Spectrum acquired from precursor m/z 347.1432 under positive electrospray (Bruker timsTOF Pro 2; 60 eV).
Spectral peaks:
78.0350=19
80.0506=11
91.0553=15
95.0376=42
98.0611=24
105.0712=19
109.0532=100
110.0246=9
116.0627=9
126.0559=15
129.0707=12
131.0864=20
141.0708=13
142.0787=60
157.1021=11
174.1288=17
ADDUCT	[M+H]+
PRECURSOR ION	C18H23N2O3S+
FORMULA	C18H22N2O3S
RDBE	9
GROUPS	methoxy, sulfonamide, benzene ring, pyridine, pyrrolidine
SMILES	COc1ccc(S(=O)(=O)N2CC(c3ccc(C)cc3)CC2C)cn1
